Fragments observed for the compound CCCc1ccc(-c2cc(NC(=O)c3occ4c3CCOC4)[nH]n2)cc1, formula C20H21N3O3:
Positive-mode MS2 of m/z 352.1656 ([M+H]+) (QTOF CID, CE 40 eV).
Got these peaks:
228.114, Intensität 1.000 <C13H14N3O+>; 334.155, Intensität 0.917 <C20H20N3O2+>; 186.067, Intensität 0.775 <C10H8N3O+>; 276.150, Intensität 0.150 <C18H18N3+>; 95.049, Intensität 0.148 <C6H7O+>; 304.145, Intensität 0.105 <C19H18N3O+>; 151.039, Intensität 0.088 <C8H7O3+>; 277.142, Intensität 0.052; 121.029, Intensität 0.050 <C7H5O2+>; 278.166, Intensität 0.045 <C18H20N3+>; 212.119, Intensität 0.040 <C13H14N3+>; 249.135, Intensität 0.035; 352.166, Intensität 0.035 <C20H22N3O3+>; 199.074, Intensität 0.034; 306.161, Intensität 0.027 <C19H20N3O+>; 247.109, Intensität 0.026; 83.049, Intensität 0.023 <C5H7O+>; 118.065, Intensität 0.021
